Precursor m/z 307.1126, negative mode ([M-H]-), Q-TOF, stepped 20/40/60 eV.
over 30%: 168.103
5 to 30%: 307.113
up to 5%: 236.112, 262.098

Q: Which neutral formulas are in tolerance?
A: C8H20N8OS2 (-0.9 ppm), C15H20N2O3S (+1.3 ppm), C15H20F4S (-7.5 ppm), C7H19ClF2N6O3 (+7.6 ppm); 42 CHNOPSFCl formulas within 10 ppm
Q: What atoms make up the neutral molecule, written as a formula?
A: C15H20N2O3S
Q: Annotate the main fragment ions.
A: 168.103 C9H14NO2-
Q: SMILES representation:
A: c1nc(CCC(=O)N2C(C(=O)O)CC3CCCCC32)cs1
